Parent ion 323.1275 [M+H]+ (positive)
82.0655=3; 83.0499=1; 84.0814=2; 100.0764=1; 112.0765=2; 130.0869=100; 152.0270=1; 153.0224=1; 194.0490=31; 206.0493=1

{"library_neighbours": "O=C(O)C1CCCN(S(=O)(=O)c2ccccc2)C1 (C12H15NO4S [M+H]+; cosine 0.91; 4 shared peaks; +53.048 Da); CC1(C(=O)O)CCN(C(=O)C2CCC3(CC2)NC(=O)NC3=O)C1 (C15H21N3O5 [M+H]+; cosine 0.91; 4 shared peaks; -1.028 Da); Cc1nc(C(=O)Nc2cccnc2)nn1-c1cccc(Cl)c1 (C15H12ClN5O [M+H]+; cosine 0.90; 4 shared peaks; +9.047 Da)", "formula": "C15H19ClN4O2", "fragments": "194.0490 C9H9ClN3+, 130.0869 C6H12NO2+, 82.0655 C5H8N+", "groups": "alcohol, tertiary amine, benzene ring, pyrrolidine, aryl chloride", "smiles": "n1(C)c(CN2CC(O)CC2CO)nnc1-c1ccc(Cl)cc1", "name": "(3S,5S)-1-{[5-(4-chlorophenyl)-4-methyl-4H-1,2,4-triazol-3-yl]methyl}-5-(hydroxymethyl)pyrrolidin-3-ol", "instrument": "Bruker timsTOF Pro 2", "collision_energy": "40 eV", "ccs": "177.7"}
